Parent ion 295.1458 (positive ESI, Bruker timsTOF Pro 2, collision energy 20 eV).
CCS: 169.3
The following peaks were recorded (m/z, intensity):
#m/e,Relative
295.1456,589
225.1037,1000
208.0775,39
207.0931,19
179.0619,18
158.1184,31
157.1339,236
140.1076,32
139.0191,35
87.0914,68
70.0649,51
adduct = [M+H]+
formula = C15H19FN2O3
smiles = CC(C)C(=O)N1CCC(NC(=O)c2cc(F)ccc2O)C1
name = 5-fluoro-2-hydroxy-N-[1-(2-methylpropanoyl)pyrrolidin-3-yl]benzamide
